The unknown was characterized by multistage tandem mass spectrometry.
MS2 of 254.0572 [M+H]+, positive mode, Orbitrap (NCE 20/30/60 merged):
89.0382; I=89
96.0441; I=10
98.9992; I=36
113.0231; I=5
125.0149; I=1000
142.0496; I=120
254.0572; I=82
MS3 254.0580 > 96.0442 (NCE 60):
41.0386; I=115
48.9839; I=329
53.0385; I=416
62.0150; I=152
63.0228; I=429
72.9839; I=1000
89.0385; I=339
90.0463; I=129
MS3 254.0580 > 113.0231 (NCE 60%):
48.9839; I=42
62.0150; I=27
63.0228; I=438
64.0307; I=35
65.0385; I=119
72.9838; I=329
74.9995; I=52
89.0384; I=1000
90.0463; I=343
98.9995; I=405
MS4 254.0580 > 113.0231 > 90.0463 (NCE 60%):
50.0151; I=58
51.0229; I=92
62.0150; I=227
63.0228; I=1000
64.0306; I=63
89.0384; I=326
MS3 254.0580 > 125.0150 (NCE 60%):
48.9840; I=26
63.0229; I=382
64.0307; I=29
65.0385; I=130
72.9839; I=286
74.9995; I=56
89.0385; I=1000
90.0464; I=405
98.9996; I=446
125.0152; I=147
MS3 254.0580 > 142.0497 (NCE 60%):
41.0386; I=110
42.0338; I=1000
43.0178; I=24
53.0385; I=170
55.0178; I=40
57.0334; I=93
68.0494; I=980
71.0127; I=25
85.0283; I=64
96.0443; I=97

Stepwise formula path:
C12H13ClNO3+ -(C7H7ClO2)-> C5H6NO+
C12H13ClNO3+ -(C7H8ClN)-> C5H5O3+
C12H13ClNO3+ -(C5H7NO3)-> C7H6Cl+
C12H13ClNO3+ -(C6H5Cl)-> C6H8NO3+
Proposed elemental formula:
C12H12ClNO3
Proposed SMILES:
O=C(O)C1CC(=O)N(Cc2ccccc2Cl)C1
